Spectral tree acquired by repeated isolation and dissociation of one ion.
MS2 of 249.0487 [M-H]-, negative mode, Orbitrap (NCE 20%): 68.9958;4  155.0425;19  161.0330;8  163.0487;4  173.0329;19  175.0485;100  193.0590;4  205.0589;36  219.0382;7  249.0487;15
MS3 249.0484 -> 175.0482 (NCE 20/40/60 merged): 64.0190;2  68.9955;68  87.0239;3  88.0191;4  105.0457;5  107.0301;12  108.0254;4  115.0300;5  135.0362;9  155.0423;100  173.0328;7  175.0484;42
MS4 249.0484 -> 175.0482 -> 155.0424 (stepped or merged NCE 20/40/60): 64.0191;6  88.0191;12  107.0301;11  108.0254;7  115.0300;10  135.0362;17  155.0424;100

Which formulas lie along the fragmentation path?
C9H8F3N2O3- -(C2H2O3)-> C7H6F3N2- -(FH)-> C7H5F2N2-
1. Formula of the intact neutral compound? C9H9F3N2O3
2. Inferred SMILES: O=C(O)Cn1nc(C(F)(F)F)c2c1CCOC2
